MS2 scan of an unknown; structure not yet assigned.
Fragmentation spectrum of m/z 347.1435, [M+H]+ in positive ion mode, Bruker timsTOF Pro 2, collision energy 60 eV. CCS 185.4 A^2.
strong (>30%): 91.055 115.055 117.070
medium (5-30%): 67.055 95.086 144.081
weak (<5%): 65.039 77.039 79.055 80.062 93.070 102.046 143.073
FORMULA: C18H22N2O3S
SMILES: Cc1ccc(-c2nc(CNS(=O)(=O)C3CC4CCCC43)co2)cc1
